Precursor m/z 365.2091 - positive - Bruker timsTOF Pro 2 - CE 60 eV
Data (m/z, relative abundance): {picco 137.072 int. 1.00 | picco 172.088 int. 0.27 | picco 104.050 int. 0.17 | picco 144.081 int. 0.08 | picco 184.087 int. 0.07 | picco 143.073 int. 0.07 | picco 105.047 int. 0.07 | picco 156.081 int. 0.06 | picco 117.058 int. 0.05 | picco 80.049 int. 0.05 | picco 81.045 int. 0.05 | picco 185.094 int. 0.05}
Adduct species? [M+H]+. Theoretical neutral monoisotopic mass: 364.2012. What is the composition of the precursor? C20H25N6O+. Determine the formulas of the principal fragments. 172.088 C10H10N3+; 137.072 C7H9N2O+; 104.050 C7H6N+. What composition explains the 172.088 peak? C10H10N3+. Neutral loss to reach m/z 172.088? C10H15N3O. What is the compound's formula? C20H24N6O. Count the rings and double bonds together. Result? 12. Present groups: amide, pyridine, piperidine, pyrazole. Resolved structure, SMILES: CCc1cc(C(=O)N2CCC(c3cc(-c4ccncc4)[nH]n3)CC2)n(C)n1.
